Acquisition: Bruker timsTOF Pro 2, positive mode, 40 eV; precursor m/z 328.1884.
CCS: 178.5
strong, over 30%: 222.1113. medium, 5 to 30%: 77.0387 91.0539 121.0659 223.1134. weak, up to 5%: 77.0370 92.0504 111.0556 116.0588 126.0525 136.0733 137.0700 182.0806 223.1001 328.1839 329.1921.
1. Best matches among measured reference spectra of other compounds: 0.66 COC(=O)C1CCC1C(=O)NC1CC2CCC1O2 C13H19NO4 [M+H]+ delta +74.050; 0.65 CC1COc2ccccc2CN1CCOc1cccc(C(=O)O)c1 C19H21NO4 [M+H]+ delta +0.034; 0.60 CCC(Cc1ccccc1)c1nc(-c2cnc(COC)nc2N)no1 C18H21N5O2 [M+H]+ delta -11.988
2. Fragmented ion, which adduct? [M+Na]+
3. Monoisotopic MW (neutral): 305.1991
4. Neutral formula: C18H27NO3
5. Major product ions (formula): 222.1113 C12H16NO3+, 121.0659 C8H9O+, 91.0539 C7H7+, 77.0387 C6H5+
6. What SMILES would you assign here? C#CCC1(COC(=O)CC(C)NC(=O)C2CCCC2)CCC1
